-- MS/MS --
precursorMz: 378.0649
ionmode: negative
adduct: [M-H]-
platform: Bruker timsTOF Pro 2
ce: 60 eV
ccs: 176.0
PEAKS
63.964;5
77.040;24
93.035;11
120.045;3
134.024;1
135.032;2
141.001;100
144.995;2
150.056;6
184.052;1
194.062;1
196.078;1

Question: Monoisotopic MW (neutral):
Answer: 379.0726
Question: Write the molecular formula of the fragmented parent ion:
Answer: C17H16NO7S-
Question: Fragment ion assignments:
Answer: 150.056 C8H8NO2-, 141.001 C6H5O2S-, 93.035 C6H5O-, 77.040 C6H5-, 63.964 O2S-
Question: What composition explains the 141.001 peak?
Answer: C6H5O2S-
Question: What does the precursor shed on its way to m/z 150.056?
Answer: C9H8O5S
Question: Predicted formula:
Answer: C17H17NO7S
Question: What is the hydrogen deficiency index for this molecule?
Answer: 10
Question: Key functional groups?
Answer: carboxylic acid, amide, sulfone, benzene ring, morpholine, furan
Question: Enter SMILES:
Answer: O=C(O)C1CN(C(=O)c2occc2CS(=O)(=O)c2ccccc2)CCO1
Question: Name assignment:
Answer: 4-{3-[(benzenesulfonyl)methyl]furan-2-carbonyl}morpholine-2-carboxylic acid
